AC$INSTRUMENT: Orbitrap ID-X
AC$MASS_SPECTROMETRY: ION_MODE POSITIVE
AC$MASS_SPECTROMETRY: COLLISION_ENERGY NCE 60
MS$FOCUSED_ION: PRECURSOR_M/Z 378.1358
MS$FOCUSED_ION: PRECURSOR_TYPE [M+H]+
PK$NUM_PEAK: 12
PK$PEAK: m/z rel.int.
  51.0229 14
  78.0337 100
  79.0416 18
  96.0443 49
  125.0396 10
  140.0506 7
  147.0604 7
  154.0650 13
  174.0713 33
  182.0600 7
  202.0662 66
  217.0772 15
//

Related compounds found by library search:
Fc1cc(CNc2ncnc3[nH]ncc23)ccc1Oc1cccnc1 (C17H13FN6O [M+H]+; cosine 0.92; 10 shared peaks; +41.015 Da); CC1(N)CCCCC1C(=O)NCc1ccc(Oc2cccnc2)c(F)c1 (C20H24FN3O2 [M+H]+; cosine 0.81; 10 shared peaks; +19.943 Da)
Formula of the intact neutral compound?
C20H16FN5O2
Identify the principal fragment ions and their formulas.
217.0772 C12H10FN2O+; 202.0662 C12H9FNO+; 174.0713 C11H9FN+; 154.0650 C11H8N+; 140.0506 C7H7FNO+; 125.0396 C7H6FO+; 96.0443 C5H6NO+; 78.0337 C5H4N+
What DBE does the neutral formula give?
15
Chemical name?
2-(1H-1,2,3-benzotriazol-1-yl)-N-{[3-fluoro-4-(pyridin-3-yloxy)phenyl]methyl}acetamide
Annotated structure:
O=C(Cn1nnc2ccccc21)NCc1ccc(Oc2cccnc2)c(F)c1
